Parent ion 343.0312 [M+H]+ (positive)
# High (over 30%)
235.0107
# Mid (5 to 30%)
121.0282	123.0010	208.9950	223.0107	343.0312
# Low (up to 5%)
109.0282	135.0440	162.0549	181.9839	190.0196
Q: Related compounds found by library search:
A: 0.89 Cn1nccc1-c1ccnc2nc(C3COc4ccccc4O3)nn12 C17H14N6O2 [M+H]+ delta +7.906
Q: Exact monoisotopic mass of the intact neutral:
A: 342.0245
Q: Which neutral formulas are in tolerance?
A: C10H11ClN8S2 (+0.8 ppm), C15H10N4O2S2 (-1.7 ppm), C9H15ClF4N2OS2 (-3.3 ppm); 71 CHNOPSFCl formulas within 5 ppm
Q: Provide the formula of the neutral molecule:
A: C15H10N4O2S2
Q: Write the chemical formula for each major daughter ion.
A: 235.0107 C9H7N4S2+, 223.0107 C8H7N4S2+, 208.9950 C7H5N4S2+, 121.0282 C7H5O2+
Q: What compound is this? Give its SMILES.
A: c1csc(-c2nn3c(C4COc5ccccc5O4)nnc3s2)c1
Q: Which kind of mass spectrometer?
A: Orbitrap ID-X
Q: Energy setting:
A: 30% (normalized)
